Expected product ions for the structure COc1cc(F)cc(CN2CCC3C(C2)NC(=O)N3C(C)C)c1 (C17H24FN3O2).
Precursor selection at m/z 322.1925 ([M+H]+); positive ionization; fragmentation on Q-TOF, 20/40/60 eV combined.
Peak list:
Major: m/z 139.0559,322.1937
Moderate: m/z 83.0299,91.0551,109.0455,220.1137,263.1196,280.1460
Ion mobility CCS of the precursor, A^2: 177.0
